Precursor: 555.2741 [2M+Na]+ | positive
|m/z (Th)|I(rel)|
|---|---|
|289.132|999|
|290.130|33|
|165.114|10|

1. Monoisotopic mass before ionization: 266.1419
2. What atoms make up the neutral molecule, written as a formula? C17H18N2O
3. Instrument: Bruker timsTOF Pro 2
4. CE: 40 eV
5. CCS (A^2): 233.2
